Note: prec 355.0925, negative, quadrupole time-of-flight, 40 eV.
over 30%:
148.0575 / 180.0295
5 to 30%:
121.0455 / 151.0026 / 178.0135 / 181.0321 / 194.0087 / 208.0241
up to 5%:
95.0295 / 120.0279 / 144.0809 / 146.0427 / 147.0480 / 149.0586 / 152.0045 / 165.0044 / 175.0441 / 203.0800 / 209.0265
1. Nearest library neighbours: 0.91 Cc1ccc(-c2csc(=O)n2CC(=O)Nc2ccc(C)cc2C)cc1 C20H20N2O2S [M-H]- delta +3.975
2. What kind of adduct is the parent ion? [M-H]-
3. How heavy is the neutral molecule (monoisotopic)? 356.0995
4. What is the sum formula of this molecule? C19H17FN2O2S
5. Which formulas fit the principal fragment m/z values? 208.0241 C10H7FNOS-; 194.0087 C9H5FNOS-; 180.0295 C9H7FNS-; 178.0135 C9H5FNS-; 95.0295 C6H4F-
6. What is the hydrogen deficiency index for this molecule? 12
7. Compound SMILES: n1(CC(=O)Nc2ccc(CC)cc2)c(-c2cccc(F)c2)csc1=O
